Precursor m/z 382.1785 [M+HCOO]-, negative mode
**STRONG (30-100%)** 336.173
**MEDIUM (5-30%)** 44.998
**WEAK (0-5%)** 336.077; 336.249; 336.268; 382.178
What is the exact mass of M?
337.1802
MolecularFormula:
C17H24FN3O3
Main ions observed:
336.173 C17H23FN3O3-
Neutral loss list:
CH2O2 (formic acid from the adduct) to 336.173
Which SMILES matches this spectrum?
CCC(CO)N1CCN(C(=O)c2cc(NC(C)=O)ccc2F)CC1
Instrument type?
Orbitrap ID-X
Which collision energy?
NCE 15%
